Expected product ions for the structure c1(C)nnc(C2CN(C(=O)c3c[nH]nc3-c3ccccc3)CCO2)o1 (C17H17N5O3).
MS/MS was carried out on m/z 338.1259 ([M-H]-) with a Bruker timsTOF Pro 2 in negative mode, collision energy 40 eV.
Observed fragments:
# high (30-100%)
281.104 [C15H13N4O2-]	254.094 [C14H12N3O2-]
# mid (5-30%)
338.125 [C17H16N5O3-]	182.073 [C11H8N3-]	170.048 [C8H4N5-]	168.057 [C10H6N3-]	143.061 [C9H7N2-]	142.053 [C9H6N2-]	84.044 [C4H6NO-]
# low (0-5%)
226.097 [C13H12N3O-]	171.055 [C10H7N2O-]	114.047
Collision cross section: 190.0
